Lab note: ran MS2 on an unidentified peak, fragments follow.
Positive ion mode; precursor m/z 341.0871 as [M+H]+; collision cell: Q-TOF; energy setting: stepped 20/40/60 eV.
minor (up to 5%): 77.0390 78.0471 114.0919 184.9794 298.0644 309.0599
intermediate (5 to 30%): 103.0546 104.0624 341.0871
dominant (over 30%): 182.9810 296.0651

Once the [M+H]+ adduct is accounted for, M = 341.0871 - 1.0073 = 340.0798 Da.
Allowing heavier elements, C15H21BrN2O2 fits at +3.5 ppm (RDBE 6).
Fragment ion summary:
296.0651 C14H19BrNO+, loss of formamide (or NH3 + CO) (CH3NO)
182.9810 C8H8Br+, loss of C7H14N2O2
114.0919 C6H12NO+, loss of C9H10BrNO
104.0624 C8H8+, loss of C7H14BrN2O2
103.0546 C8H7+, loss of C7H15BrN2O2
Structural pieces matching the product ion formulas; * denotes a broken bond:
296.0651 *C1(COC)CCCN1Cc1ccc(C)cc1Br
182.9810 *Cc1ccc(C)cc1Br
114.0919 *N1CCCC1(*)COC
104.0624 *Cc1ccc(C)cc1*
Answer: C15H21BrN2O2, COCC1(C(N)=O)CCCN1Cc1ccc(C)cc1Br
